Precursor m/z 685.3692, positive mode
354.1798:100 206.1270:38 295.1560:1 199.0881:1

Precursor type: [2M+Na]+. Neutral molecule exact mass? 331.1896. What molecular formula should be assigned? C18H25N3O3. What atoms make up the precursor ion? C36H50N6NaO6+. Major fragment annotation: 354.1798 C18H25N3NaO3+, 206.1270 C9H17N3NaO+. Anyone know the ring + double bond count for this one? 8. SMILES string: CCc1ccc(O)c(C(=O)N2CCC(N3CCCNC3=O)CC2)c1. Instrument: Bruker timsTOF Pro 2. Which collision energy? stepped 20/40/60 eV. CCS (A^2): 264.6.
